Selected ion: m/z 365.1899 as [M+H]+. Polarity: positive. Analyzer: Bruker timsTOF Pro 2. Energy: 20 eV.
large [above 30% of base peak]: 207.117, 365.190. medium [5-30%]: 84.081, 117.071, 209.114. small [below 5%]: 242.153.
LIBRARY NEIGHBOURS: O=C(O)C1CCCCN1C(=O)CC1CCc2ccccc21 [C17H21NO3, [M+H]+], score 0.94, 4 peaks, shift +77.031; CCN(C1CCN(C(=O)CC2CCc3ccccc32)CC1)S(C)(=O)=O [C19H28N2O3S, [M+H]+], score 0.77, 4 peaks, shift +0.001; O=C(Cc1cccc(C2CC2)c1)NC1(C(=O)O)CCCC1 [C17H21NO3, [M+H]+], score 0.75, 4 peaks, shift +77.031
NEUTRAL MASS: 364.1821
FORMULA: C19H28N2O3S
FRAGMENTS: 117.071 C9H9+, 84.081 C5H10N+
SMILES: CCCS(=O)(=O)NC1CCN(C(=O)CC2CCc3ccccc32)CC1
